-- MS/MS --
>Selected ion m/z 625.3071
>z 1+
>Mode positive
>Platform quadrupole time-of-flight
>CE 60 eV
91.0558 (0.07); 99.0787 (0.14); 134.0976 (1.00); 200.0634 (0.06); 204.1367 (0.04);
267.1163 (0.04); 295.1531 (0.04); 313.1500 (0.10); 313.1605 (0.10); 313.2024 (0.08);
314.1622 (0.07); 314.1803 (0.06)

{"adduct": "[2M+H]+", "neutral_mass": "312.1508", "precursor_ion": "C30H49N4O6S2+", "fragments": "134.0976 C9H12N+; 99.0787 C6H11O+; 91.0558 C7H7+", "diagnostic_ions": "91.0558 = benzyl/tropylium", "formula": "C15H24N2O3S", "rdbe": "5", "groups": "secondary amine, sulfonamide, benzene ring", "smiles": "C1(C(C)NCc2ccc(S(=O)(=O)N(C)C)cc2)CCCO1"}
